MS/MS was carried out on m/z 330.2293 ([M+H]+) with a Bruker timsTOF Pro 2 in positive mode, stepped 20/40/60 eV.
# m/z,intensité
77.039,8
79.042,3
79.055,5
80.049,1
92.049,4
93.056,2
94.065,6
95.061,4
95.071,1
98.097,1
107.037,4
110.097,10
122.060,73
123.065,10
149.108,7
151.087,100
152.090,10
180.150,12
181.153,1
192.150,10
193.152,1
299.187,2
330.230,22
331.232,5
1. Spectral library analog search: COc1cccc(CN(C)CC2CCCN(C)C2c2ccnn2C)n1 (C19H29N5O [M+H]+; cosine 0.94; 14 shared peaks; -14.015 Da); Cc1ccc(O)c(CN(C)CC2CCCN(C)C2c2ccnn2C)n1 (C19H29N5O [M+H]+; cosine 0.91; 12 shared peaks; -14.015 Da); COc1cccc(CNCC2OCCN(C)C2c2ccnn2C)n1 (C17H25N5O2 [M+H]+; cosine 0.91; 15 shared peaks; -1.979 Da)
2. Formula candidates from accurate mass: C10H29ClFN9 (+0.5 ppm), C18H27N5O (+1.4 ppm), C15H28FN5O2 (-2.1 ppm), C17H32ClN3O (-4.2 ppm), C12H29F2N5O3 (-5.5 ppm); 11 CHNOPSFCl formulas within 10 ppm
3. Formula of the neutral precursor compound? C18H27N5O
4. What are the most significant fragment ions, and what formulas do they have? 192.150 C11H18N3+; 180.150 C10H18N3+; 151.087 C8H11N2O+; 149.108 C9H13N2+; 122.060 C7H8NO+; 110.097 C7H12N+; 94.065 C6H8N+; 77.039 C6H5+
5. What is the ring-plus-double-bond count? 8
6. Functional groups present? methoxy, secondary amine, tertiary amine, pyridine, piperidine, pyrazole
7. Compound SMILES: n1c(CNCC2CCCN(C)C2c2ccnn2C)cccc1OC
